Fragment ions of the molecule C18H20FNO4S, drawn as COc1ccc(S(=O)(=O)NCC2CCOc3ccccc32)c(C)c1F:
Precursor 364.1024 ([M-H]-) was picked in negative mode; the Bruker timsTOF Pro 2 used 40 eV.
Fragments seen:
93.034 , 33; 131.051 , 170; 133.067 , 487; 139.043 , 601; 140.029 , 25; 187.993 , 155; 203.005 , 479; 203.018 , 999; 218.029 , 366
